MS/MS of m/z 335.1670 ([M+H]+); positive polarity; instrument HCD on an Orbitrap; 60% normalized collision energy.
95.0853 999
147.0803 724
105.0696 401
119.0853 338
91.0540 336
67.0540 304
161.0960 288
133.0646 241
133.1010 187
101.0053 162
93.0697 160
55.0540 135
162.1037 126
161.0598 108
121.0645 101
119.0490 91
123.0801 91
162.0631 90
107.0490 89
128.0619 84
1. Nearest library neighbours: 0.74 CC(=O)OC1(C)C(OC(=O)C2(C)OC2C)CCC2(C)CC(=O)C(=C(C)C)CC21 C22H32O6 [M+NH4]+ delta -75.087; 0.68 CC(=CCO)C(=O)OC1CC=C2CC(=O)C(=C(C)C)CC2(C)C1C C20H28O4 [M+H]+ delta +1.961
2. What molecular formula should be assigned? C19H26O3S
3. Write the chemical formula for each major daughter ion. 147.0803 C10H11O+; 119.0853 C9H11+; 105.0696 C8H9+; 95.0853 C7H11+; 91.0540 C7H7+
